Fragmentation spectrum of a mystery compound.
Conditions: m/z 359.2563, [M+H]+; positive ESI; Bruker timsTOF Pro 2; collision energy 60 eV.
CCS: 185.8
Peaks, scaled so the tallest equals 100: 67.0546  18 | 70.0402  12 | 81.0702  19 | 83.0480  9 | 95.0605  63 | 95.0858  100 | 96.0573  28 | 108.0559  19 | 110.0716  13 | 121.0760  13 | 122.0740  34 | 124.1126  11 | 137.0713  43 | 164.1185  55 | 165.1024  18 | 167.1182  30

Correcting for [M+H]+, the parent compound comes out at 359.2563 - 1.0073 = 358.2490 Da.
17 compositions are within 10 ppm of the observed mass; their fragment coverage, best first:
C16H31FN6O2 -0.6 ppm, 100%
C17H35N4O2P -2.1 ppm, 100%
C19H30N6O +2.6 ppm, 100%
C16H34N6OS -6.9 ppm, 100%
C18H34N2O5 +6.3 ppm, 85%
Fragment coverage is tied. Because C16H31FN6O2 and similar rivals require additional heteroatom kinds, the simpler C19H30N6O is chosen (+2.6 ppm; RDBE 8).
Product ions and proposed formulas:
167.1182 C9H15N2O+, loss of C10H16N4
164.1185 C9H14N3+, loss of C10H17N3O
137.0713 C7H9N2O+, loss of C12H22N4
96.0573 C4H6N3+, loss of C15H25N3O
95.0858 C7H11+, loss of C12H20N6O
95.0605 C5H7N2+, loss of C14H24N4O
81.0702 C6H9+, loss of C13H22N6O
Here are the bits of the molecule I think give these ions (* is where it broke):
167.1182 *C1CCCOC1c1ccnn1C
164.1185 *C(c1nnc[nH]1)C1CCCCC1
137.0713 *CCOC(*)c1ccnn1C
95.0858 *C(*)C1CCCCC1
The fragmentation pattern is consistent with Cn1nccc1C1OCCCC1CNC(c1nnc[nH]1)C1CCCCC1, formula C19H30N6O.
